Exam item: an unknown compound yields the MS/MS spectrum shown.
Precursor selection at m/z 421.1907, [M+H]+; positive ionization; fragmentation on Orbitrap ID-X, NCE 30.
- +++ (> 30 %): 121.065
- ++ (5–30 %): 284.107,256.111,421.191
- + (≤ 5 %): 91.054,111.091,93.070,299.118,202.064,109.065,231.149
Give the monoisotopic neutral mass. 420.1831. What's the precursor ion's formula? C20H29N4O4S+. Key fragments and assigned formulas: 256.111 C11H18N3O2S+; 121.065 C8H9O+; 111.091 C6H11N2+; 93.070 C7H9+; 91.054 C7H7+. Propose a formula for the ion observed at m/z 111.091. C6H11N2+. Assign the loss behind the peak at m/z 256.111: C9H11NO2. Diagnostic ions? 91.054 = benzyl/tropylium. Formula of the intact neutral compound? C20H28N4O4S. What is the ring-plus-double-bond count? 9. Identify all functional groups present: amide; methoxy; sulfonamide; benzene ring; piperidine; imidazole. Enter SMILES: C(C)(C)n1cnc(S(=O)(=O)N2CCC(C(=O)NCc3ccccc3OC)CC2)c1. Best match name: N-[(2-METHOXYPHENYL)METHYL]-1-{[1-(PROPAN-2-YL)-1H-IMIDAZOL-4-YL]SULFONYL}PIPERIDINE-4-CARBOXAMIDE.
